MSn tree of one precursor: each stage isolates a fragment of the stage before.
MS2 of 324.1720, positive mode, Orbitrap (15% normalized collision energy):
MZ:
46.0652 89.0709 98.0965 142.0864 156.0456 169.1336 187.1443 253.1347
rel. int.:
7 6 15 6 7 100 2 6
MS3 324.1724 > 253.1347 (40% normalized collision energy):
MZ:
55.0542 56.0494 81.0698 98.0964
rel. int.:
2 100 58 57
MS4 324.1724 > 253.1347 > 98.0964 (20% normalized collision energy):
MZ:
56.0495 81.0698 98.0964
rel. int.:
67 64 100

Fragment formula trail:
C16H23FN3O3+ -(C3H5NO)-> C13H18FN2O2+ -(C7H6FNO2)-> C6H12N+
1. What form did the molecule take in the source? [M+H]+
2. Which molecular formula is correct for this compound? C16H22FN3O3
3. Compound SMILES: CCNC(=O)NC1CCCC(OC(=O)Nc2ccc(F)cc2)C1
